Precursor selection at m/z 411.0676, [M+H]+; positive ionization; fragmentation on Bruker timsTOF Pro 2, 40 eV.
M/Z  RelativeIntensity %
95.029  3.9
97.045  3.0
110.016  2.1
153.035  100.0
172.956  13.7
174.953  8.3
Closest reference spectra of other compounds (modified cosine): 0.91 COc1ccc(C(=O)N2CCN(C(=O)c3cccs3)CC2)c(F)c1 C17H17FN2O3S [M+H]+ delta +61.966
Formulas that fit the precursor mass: C19H17Cl2FN2O3 (+0.7 ppm), C12H21F2O9PS (-2.1 ppm), C16H17ClF2O8 (+5.7 ppm), C11H12F2N6O9 (-7.5 ppm); 264 CHNOPSFCl formulas within 10 ppm
Assigned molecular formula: C19H17Cl2FN2O3
Structure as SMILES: COc1ccc(F)cc1C(=O)N1CCN(C(=O)c2ccc(Cl)cc2Cl)CC1
